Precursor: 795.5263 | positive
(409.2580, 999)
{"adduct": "[2M+Na]+", "formula": "C22H34N4O2", "fragments": "409.2580 C22H34N4NaO2+", "instrument": "Bruker timsTOF Pro 2", "collision_energy": "stepped 20/40/60 eV", "ccs": "282.7"}
